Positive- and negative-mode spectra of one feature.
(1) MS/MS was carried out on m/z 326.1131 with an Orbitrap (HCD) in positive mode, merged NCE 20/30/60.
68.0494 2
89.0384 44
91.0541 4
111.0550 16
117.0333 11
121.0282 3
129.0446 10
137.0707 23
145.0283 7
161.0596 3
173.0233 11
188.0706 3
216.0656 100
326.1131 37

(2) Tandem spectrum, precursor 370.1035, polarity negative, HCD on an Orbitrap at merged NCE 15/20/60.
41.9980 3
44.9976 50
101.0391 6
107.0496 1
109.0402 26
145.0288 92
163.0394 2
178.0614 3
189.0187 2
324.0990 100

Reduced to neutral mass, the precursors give 325.1058 from 326.1131 as [M+H]+; 325.1053 from 370.1035 as [M+HCOO]-.
From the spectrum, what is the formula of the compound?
C17H15N3O4
Fragment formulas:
from the [M+HCOO]- precursor, 324.0990 C17H14N3O4-, 145.0288 C9H5O2-, 109.0402 C5H5N2O-, 101.0391 C8H5-
Connectivity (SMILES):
Cc1ccc(=O)n(CCNC(=O)c2cc(=O)c3ccccc3o2)n1
